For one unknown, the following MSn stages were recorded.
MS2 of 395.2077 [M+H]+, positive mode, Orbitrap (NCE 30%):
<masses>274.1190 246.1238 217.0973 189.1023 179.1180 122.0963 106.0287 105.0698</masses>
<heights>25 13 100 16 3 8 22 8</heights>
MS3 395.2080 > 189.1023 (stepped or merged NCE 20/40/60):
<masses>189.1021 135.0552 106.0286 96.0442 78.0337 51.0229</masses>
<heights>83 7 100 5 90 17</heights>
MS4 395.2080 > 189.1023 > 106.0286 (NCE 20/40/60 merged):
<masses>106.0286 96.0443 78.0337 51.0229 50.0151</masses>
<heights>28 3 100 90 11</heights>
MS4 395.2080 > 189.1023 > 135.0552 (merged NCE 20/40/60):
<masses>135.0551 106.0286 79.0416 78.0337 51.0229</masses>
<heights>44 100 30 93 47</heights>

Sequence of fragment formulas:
C22H27N4O3+ -(C11H14N2O2)-> C11H13N2O+ -(C5H9N)-> C6H4NO+
C22H27N4O3+ -(C11H14N2O2)-> C11H13N2O+ -(C4H6)-> C7H7N2O+
Candidate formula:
C22H26N4O3
Inferred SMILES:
O=C(CNC(=O)C1CCCN(C(=O)c2ccncc2)C1)NCCc1ccccc1
